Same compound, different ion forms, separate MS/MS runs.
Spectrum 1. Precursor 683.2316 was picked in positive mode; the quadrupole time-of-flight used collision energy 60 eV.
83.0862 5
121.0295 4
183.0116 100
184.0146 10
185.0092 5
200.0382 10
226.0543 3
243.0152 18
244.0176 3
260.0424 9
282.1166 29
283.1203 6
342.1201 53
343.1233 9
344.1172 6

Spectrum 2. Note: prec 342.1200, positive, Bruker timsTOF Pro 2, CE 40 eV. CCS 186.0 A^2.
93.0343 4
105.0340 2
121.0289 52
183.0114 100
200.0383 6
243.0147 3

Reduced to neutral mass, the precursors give 341.1122 from 683.2316 as [2M+H]+, 341.1127 from 342.1200 as [M+H]+.
FORMULA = C16H23NO3S2
FRAGMENTS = from the [2M+H]+ precursor, 342.1201 C16H24NO3S2+; 282.1166 C14H20NO3S+; 243.0152 C10H11O3S2+; 200.0382 C8H10NO3S+; 183.0116 C8H7O3S+
SMILES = CCC1(CC)CN(C(=O)c2ccc(S(C)(=O)=O)cc2)CCS1
